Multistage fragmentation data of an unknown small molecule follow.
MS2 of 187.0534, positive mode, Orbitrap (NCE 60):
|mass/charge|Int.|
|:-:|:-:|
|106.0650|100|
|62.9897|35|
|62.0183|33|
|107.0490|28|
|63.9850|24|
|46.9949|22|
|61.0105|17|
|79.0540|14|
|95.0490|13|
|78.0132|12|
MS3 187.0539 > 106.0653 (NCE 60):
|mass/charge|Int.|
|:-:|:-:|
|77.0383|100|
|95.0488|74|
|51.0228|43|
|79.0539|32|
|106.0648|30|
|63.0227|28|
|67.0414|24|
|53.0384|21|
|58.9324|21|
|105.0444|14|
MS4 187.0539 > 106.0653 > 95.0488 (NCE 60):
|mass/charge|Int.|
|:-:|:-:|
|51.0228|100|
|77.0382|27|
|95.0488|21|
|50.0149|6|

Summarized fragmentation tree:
C7H11N2O2S+ -(H3NO2S)-> C7H8N+
{"adduct": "[M+H]+", "formula": "C7H10N2O2S", "smiles": "NCc1ccc(S(N)(=O)=O)cc1", "name": "mafenide"}
